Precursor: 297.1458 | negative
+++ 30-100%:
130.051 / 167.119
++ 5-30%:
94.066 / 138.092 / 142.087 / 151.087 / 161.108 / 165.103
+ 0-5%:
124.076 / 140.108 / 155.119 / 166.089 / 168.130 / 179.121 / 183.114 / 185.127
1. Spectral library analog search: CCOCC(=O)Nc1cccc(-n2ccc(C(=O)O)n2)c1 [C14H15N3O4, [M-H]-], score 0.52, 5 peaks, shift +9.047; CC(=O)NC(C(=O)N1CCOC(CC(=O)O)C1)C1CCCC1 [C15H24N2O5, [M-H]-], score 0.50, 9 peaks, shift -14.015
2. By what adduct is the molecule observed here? [M-H]-
3. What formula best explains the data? C14H22N2O5
4. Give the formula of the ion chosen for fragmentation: C14H21N2O5-
5. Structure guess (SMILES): CC(=O)NC(C(=O)N1CCOC(C(=O)O)C1)C1CCCC1
6. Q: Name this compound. 4-(2-cyclopentyl-2-acetamidoacetyl)morpholine-2-carboxylic acid
7. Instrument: Bruker timsTOF Pro 2
8. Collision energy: 60 eV
9. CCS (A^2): 169.1
